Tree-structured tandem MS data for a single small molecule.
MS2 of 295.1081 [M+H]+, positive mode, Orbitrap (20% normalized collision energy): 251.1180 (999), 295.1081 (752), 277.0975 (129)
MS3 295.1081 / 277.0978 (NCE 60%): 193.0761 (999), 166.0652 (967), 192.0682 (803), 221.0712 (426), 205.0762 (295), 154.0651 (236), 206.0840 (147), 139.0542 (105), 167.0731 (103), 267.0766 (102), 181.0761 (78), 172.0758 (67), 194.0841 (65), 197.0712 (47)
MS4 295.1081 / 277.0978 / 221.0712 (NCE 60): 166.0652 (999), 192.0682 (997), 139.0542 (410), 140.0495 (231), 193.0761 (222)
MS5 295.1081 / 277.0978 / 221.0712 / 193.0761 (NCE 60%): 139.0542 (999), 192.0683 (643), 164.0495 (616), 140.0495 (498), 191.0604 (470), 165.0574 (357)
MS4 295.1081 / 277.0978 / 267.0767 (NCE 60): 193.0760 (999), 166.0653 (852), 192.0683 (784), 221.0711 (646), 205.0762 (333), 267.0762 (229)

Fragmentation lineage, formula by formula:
C17H15N2O3+, minus H2O gives C17H13N2O2+, minus C3H4O gives C14H9N2O+, minus CO gives C13H9N2+
1. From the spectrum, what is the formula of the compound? C17H14N2O3
2. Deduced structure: CCn1cc(C(=O)O)c(=O)c2ccc(-c3ccncc3)cc21
3. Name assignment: Rosoxacin
